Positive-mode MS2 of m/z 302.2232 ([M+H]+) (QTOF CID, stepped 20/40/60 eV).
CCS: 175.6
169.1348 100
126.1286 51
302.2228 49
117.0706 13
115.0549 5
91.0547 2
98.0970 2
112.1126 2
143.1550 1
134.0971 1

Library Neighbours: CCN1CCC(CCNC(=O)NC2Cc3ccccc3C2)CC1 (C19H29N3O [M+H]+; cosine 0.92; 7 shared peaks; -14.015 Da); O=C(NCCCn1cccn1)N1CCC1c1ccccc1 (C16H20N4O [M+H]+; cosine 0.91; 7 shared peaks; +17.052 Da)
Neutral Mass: 301.2154
Candidate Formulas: C18H27N3O (+1.7 ppm), C8H25F2N9O (+3.0 ppm), C16H32NO2P (-3.8 ppm), C17H32ClNO (-4.4 ppm), C11H24FN9 (+6.8 ppm); 8 CHNOPSFCl formulas within 10 ppm
Formula: C18H27N3O
Groups: tertiary amine, urea, benzene ring, piperidine
Smiles: CN1CCC(CCNC(=O)NC2Cc3ccccc3C2)CC1
